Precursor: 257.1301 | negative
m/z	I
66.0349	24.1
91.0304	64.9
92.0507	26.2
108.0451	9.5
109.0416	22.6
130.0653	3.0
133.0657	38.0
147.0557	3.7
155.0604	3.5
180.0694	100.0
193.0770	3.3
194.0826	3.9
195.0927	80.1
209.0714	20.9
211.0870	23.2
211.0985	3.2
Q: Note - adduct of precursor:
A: [M-H]-
Q: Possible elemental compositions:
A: C7H20ClFN6O (+1.0 ppm), C15H18N2O2 (+2.1 ppm), C8H15FN8O (+8.1 ppm); 13 CHNOPSFCl formulas within 10 ppm
Q: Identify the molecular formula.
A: C15H18N2O2
Q: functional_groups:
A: amide; methoxy; benzene ring
Q: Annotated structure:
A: COCC(C)(NC(=O)c1ccc[nH]1)c1ccccc1
Q: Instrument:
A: Bruker timsTOF Pro 2
Q: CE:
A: 40 eV
Q: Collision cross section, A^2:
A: 164.9
